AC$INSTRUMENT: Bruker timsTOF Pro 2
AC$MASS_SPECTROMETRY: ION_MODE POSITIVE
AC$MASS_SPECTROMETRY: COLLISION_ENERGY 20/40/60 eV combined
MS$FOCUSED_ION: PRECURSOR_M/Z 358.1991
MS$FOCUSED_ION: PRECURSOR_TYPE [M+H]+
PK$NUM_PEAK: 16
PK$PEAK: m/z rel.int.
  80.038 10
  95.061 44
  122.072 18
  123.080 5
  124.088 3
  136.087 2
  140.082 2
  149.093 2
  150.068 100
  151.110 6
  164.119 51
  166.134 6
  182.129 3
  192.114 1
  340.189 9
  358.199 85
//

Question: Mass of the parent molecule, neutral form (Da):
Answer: 357.1913
Question: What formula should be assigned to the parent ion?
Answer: C17H24N7O2+
Question: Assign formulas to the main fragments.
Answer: 340.189 C17H22N7O+; 166.134 C9H16N3+; 164.119 C9H14N3+; 150.068 C7H8N3O+; 124.088 C6H10N3+; 122.072 C6H8N3+; 95.061 C5H7N2+; 80.038 C4H4N2+
Question: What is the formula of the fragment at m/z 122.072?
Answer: C6H8N3+
Question: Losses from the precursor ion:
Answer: H2O (water) to 340.189
Question: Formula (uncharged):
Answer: C17H23N7O2
Question: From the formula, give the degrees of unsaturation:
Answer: 10
Question: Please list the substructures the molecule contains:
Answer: amide; lactam; aniline nitrogen; pyrazole
Question: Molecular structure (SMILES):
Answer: Cc1cc(N2CCCC(NC(=O)c3cnc(N(C)C)cn3)C2=O)n(C)n1
